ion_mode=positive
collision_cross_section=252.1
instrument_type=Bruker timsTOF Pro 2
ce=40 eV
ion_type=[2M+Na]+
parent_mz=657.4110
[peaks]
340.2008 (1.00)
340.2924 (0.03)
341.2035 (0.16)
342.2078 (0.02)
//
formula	C18H27N3O2
